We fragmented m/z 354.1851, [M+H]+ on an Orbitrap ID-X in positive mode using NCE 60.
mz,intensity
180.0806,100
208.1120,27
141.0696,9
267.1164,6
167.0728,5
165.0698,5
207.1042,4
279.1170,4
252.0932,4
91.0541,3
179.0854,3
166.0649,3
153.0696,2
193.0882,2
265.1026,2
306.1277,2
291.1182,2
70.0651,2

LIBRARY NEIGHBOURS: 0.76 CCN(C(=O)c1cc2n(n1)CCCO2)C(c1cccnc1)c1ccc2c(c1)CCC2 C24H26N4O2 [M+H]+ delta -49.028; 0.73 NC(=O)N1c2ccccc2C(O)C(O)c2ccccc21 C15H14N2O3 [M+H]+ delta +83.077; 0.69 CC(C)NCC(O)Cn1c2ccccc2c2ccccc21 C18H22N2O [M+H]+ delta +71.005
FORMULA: C25H23NO
FRAGMENTS: 208.1120 C15H14N+; 180.0806 C13H10N+; 141.0696 C11H9+
RDBE: 15
SMILES: OC(c1ccc2ccccc2c1)(c1ccc2ccccc2c1)C1CCCN1
NAME: (R)-DI-2-NAPHTHYLPROLINOL
